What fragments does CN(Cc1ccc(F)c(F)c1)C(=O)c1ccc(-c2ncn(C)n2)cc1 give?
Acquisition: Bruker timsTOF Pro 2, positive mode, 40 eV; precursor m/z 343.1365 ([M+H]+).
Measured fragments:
strong (>30%): 127.0362
medium (5-30%): 186.0670 158.0720 199.0985 109.0404
weak (<5%): 166.1347 101.0205
Collision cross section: 183.9
